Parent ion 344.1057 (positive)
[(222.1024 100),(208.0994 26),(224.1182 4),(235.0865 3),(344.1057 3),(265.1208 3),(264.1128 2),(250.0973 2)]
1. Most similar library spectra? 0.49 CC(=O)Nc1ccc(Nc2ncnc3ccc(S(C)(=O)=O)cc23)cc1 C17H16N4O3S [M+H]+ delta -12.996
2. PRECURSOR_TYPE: [M+H]+
3. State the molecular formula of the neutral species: C17H17N3O3S
4. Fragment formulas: 235.0865 C15H11N2O+, 224.1182 C14H14N3+, 222.1024 C14H12N3+
5. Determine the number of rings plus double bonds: 11
6. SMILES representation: c1ccc2ncn(-c3ccc(CNC(=O)CS(C)(=O)=O)cc3)c2c1
7. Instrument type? Orbitrap ID-X
8. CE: 45% (normalized)
